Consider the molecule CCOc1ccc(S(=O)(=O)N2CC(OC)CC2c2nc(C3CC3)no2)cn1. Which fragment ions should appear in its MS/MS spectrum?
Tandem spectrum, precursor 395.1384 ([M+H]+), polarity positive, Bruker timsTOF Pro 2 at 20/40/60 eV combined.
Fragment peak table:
m/z	66.0342	68.0499	77.0389	79.0546	94.0294	100.0764	107.0374	110.0242	122.0608	138.0558	157.9913	186.0227	257.0592	285.0910	287.0890	395.1394
int	0.040	0.145	0.238	0.060	0.165	0.181	0.160	0.037	0.268	0.041	0.091	0.440	0.057	1.000	0.072	0.377
assignment	C4H4N+	C4H6N+	-	-	C5H4NO+	C5H10NO+	-	-	C7H8NO+	C7H8NO2+	C5H4NO3S+	C7H8NO3S+	C10H13N2O4S+	C12H17N2O4S+	-	C17H23N4O5S+
